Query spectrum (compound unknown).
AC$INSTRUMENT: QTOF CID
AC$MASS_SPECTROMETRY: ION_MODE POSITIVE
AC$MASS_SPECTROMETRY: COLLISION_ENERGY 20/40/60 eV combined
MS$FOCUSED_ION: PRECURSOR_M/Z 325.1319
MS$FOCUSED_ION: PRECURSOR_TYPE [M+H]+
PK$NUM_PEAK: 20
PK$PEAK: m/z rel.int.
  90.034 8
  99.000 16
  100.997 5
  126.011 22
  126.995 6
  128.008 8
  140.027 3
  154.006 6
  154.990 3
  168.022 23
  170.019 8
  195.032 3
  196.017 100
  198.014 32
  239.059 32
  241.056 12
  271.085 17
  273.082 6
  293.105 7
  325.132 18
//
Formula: C16H21ClN2O3
Groups: amide, methoxy, benzene ring, aryl chloride
Smiles: COCCN(CC1CC1)C(=O)c1cc(NC(C)=O)ccc1Cl
